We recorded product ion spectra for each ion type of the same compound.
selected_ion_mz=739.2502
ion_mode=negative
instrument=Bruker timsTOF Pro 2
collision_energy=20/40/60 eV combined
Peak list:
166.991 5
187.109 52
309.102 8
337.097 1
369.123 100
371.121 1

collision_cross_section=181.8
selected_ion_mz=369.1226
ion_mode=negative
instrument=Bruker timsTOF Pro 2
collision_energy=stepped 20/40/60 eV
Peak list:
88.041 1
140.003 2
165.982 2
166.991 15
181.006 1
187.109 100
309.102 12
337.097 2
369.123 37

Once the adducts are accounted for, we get 370.1287 from 739.2502 as [2M-H]-, 370.1299 from 369.1226 as [M-H]-.
Question: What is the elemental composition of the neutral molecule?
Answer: C17H23ClN2O5
Question: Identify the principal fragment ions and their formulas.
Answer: from the [2M-H]- precursor, 369.123 C17H22ClN2O5-; 309.102 C15H18ClN2O3-; 187.109 C8H15N2O3-; 166.991 C8H4ClO2-
Question: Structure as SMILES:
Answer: COc1ccc(Cl)cc1CC(=O)N1CCOC(CN(C)CC(=O)O)C1
